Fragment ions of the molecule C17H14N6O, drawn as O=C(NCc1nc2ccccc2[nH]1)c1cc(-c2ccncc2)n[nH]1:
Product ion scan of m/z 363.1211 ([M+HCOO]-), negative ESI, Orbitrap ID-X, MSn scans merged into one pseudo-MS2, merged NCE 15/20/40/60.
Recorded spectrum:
+++, over 30%: 41.9983; 144.0566; 317.1154. ++, 5 to 30%: 146.0724; 172.0517; 187.0624. +, up to 5%: 117.0459; 169.0521.
